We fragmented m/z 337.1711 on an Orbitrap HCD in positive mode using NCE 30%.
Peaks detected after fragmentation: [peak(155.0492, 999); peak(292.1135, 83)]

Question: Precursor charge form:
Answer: [M+H]+
Question: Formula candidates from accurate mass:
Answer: C15H29ClN2O2S (0.0 ppm), C21H21FN2O (+0.1 ppm), C9H24N10S2 (+3.4 ppm), C9H24F3N6O2P (-3.6 ppm), C13H28N4O2S2 (-4.6 ppm); 21 CHNOPSFCl formulas within 5 ppm
Question: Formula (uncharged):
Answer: C21H21FN2O
Question: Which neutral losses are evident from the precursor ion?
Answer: C2H7N (dimethylamine or ethylamine) to 292.1135
Question: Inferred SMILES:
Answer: CN(C)C(CNC(=O)c1ccc2ccccc2c1)c1ccc(F)cc1
